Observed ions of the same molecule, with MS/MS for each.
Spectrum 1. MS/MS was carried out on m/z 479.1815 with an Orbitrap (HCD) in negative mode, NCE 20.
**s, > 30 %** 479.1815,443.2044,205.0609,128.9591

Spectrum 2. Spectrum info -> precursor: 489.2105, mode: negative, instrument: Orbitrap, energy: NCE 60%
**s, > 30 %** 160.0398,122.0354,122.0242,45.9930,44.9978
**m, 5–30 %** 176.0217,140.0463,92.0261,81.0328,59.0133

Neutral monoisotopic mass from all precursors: 444.2121 from 479.1815 as [M+Cl]-; 444.2123 from 489.2105 as [M+HCOO]-.
Q: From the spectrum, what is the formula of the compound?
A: C21H28N6O5
Q: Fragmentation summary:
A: from the [M+HCOO]- precursor, 160.0398 C9H6NO2-, 122.0354 C5H4N3O-, 122.0242 C6H4NO2-, 81.0328 C3H3N3-, 45.9930 NO2-
Q: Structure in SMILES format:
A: CCC(NC(=O)Nc1cnn(CC(=O)N2CC(C)OC(C)C2)c1)c1cccc([N+](=O)[O-])c1
